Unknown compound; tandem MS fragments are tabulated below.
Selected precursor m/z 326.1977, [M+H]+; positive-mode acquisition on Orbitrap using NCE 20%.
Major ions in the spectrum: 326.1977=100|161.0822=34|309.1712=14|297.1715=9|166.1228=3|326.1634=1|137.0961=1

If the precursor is [M+H]+, then M = 326.1977 - 1.0073 = 325.1904 Da.
Candidates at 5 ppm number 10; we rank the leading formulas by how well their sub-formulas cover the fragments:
C18H23N5O +0.5 ppm, 100%
C15H24FN5O2 -3.0 ppm, 100%
C10H25ClFN9 -0.4 ppm, 38%
C14H28FNO6 +1.1 ppm, 38%
C18H31NS2 +1.9 ppm, 38%
Rather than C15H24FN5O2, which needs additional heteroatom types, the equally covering C18H23N5O is selected (+0.5 ppm, RDBE 10).
Fragment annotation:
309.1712 C18H21N4O+, loss of ammonia (H3N)
297.1715 C17H21N4O+, loss of CH3N
166.1228 C10H16NO+, loss of C8H8N4
161.0822 C8H9N4+, loss of C10H15NO
Substructures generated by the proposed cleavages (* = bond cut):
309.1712 *CC(CC(=O)Nc1cncc(-c2ccn[nH]2)c1)C1CCCCC1*
297.1715 *C1CCCCC1C(*)CC(=O)Nc1cncc(-c2ccn[nH]2)c1
166.1228 *C(=O)CC1CNC2CCCCC12
161.0822 *Nc1cncc(-c2ccn[nH]2)c1
Identity: 2-(octahydro-1H-indol-3-yl)-N-[5-(1H-pyrazol-3-yl)pyridin-3-yl]acetamide, C18H23N5O, structure O=C(CC1CNC2CCCCC12)Nc1cncc(-c2ccn[nH]2)c1.
